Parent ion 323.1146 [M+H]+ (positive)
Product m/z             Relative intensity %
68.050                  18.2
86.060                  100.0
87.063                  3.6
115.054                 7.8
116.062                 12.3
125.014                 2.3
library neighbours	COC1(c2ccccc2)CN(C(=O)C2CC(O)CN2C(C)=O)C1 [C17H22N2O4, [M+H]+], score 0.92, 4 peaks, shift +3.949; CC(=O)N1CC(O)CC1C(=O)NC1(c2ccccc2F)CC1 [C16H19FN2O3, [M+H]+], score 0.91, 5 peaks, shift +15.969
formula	C16H19ClN2O3
fragments	116.062 C9H8+; 115.054 C9H7+; 86.060 C4H8NO+; 68.050 C4H6N+
rdbe	8
groups	amide, alcohol, benzene ring, pyrrolidine, aryl chloride
smiles	CC(=O)N1CC(O)CC1C(=O)NC1(c2cccc(Cl)c2)CC1
instrument	Bruker timsTOF Pro 2
collision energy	60 eV
ccs	172.2
